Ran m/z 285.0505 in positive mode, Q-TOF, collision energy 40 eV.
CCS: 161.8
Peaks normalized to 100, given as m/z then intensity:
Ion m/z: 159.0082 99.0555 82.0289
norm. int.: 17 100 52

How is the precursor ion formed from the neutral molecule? [M+H]+
Calc. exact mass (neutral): 284.0431
What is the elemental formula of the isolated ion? C12H11F2N2O2S+
Annotated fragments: 159.0082 C7H5F2S+, 99.0555 C4H7N2O+, 82.0289 C4H4NO+
m/z 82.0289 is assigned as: C4H4NO+
Which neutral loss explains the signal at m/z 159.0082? C5H6N2O2
Based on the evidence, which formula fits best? C12H10F2N2O2S
RDBE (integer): 8
Notes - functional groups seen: amide, thioether, benzene ring, aryl fluoride
Canonical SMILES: Cc1cc(NC(=O)CSc2ccc(F)c(F)c2)on1
